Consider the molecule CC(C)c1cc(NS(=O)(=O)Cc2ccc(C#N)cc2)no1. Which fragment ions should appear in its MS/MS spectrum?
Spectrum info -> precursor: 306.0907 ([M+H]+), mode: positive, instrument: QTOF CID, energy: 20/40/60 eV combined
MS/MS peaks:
MZ = { 116.050,89.039,242.129,173.038,111.056,306.090,213.102,131.061,126.080 };
rel_int = { 1.000,0.317,0.299,0.132,0.097,0.083,0.058,0.043,0.026 };
CCS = 166.7
